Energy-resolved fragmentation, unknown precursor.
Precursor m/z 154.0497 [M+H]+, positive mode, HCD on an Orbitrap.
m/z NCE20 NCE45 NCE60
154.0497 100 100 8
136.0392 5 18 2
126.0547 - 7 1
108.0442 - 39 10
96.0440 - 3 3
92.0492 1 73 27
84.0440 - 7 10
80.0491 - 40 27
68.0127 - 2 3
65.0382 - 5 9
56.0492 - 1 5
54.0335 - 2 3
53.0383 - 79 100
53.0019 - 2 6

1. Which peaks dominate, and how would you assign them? 136.0392 C7H6NO2+, 108.0442 C6H6NO+, 92.0492 C6H6N+, 80.0491 C5H6N+
2. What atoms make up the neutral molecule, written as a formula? C7H7NO3
3. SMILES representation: Cc1c[nH]cc(C(=O)O)c1=O
